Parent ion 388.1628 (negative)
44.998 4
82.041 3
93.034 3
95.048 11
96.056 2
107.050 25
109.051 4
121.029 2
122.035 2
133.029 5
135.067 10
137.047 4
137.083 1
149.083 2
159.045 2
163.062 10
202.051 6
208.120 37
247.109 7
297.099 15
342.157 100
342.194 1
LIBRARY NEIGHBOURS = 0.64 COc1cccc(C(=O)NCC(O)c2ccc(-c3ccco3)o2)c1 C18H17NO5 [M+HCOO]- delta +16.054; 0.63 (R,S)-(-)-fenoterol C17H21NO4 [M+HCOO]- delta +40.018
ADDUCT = [M+HCOO]-
FORMULA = C17H21N5O3
FRAGMENTS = 342.157 C17H20N5O3-; 208.120 C9H14N5O-; 107.050 C7H7O-
SMILES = Cc1nnc2n1CC(C(=O)N(C)C)N(C(=O)Cc1cccc(O)c1)C2
INSTRUMENT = Orbitrap ID-X
COLLISION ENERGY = merged NCE 15/20/60
